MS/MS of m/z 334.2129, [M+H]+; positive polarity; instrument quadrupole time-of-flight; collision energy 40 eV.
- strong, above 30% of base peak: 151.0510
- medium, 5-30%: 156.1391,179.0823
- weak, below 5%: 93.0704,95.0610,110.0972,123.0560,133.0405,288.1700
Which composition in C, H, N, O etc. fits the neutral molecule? C18H27N3O3
Elucidated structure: CCOc1ncc(C)cc1NC(=O)N1CCCC2(CCOCC2)C1
